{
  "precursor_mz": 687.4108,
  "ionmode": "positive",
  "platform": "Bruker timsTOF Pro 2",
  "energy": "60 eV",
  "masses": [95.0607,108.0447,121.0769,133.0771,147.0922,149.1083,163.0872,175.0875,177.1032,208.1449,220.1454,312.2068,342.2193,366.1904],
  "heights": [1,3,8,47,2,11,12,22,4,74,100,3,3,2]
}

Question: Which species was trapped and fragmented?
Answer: [2M+H]+
Question: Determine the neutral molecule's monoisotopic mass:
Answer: 343.2008
Question: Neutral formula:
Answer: C18H25N5O2
Question: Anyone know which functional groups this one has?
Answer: amide, lactam, pyrazole
Question: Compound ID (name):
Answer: N-{[(2S,3R)-1-ethyl-2-(1-methyl-1H-pyrazol-4-yl)-6-oxopiperidin-3-yl]methyl}-3-methyl-1H-pyrrole-2-carboxamide
Question: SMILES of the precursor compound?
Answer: Cn1cc(C2C(CNC(=O)c3[nH]ccc3C)CCC(=O)N2CC)cn1
